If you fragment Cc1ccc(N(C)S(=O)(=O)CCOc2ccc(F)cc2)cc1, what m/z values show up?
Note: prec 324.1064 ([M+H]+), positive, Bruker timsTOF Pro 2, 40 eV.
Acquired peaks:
121.0887 = 100; 120.0810 = 84; 136.0760 = 21; 91.0544 = 16; 133.0887 = 15; 106.0651 = 8; 108.0809 = 8; 132.0805 = 7
Ion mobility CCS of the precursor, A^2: 169.7
